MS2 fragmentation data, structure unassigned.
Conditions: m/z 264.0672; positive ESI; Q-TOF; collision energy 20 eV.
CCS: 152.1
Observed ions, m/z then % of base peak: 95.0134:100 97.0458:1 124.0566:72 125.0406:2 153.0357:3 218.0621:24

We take [M+H]+, so the intact neutral weighs 264.0672 - 1.0073 = 263.0599 Da.
28 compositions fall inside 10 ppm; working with C13H10FNO4 (+2.0 ppm; RDBE 9).
Interpreting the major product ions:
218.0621 C12H9FNO2+, loss of formic acid (or H2O + CO) (CH2O2)
124.0566 C7H7FN+, loss of C6H4O4
Likely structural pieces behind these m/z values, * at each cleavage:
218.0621 *C(NC(=O)c1ccoc1)c1ccccc1F
124.0566 *NC(*)c1ccccc1F
Assigned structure O=C(NC(C(=O)O)c1ccccc1F)c1ccoc1; molecular formula C13H10FNO4.
